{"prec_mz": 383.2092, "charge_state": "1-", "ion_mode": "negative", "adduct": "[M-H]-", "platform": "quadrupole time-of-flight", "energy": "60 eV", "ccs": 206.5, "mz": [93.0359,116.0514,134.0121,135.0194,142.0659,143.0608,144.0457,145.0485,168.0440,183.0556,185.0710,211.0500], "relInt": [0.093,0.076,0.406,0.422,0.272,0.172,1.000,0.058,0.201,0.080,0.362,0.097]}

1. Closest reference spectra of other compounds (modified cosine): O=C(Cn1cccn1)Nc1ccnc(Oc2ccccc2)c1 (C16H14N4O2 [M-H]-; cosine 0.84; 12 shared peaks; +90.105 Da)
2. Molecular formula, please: C21H28N4O3
3. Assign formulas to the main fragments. 211.0500 C12H7N2O2-, 185.0710 C11H9N2O-, 183.0556 C11H7N2O-, 168.0440 C11H6NO-, 142.0659 C10H8N-, 135.0194 C6H3N2O2-, 134.0121 C6H2N2O2-, 93.0359 C6H5O-
4. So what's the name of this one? 3-ethyl-4-(2-hydroxypropyl)-N-(2-phenoxypyridin-4-yl)piperazine-1-carboxamide
5. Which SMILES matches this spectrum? CCC1CN(C(=O)Nc2ccnc(Oc3ccccc3)c2)CCN1CC(C)O
